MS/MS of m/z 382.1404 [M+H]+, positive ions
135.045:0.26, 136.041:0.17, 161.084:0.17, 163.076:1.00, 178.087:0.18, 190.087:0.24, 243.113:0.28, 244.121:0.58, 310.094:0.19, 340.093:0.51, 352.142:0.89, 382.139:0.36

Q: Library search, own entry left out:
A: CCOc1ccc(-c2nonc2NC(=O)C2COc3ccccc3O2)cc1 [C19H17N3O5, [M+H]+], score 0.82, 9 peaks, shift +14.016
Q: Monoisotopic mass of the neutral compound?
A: 381.1325
Q: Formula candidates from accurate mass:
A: C20H19N3O5 (+1.7 ppm), C10H17F6N7O2 (-4.4 ppm), C11H21F5N5O2P (-5.7 ppm), C12H26F2NO8P (-8.6 ppm); 116 CHNOPSFCl formulas within 10 ppm
Q: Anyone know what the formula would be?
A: C20H19N3O5
Q: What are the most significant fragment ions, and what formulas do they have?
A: 340.093 C17H14N3O5+, 136.041 C7H6NO2+, 135.045 C8H7O2+
Q: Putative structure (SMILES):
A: CC(C)Oc1ccc(-c2nonc2NC(=O)C2COc3ccccc3O2)cc1
Q: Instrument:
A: Bruker timsTOF Pro 2
Q: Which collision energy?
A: 20 eV
Q: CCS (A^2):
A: 186.7
